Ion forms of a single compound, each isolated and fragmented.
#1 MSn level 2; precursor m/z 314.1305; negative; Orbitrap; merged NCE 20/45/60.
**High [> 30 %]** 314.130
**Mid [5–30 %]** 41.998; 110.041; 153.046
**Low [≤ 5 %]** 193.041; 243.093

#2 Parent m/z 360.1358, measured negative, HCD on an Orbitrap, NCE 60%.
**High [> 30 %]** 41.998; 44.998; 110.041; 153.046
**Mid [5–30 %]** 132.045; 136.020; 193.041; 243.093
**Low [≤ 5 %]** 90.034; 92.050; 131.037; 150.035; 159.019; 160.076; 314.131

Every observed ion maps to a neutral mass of 315.1378 from 314.1305 as [M-H]-, 315.1376 from 360.1358 as [M+HCOO]-.
Question: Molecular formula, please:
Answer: C17H18FN3O2
Question: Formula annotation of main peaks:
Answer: from the [M+HCOO]- precursor, 314.131 C17H17FN3O2-; 132.045 C8H6NO-; 110.041 C6H5FN-; 92.050 C6H6N-; 41.998 CNO-
Question: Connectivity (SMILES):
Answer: CCN(CC(=O)Nc1ccc(F)c(C(N)=O)c1)c1ccccc1
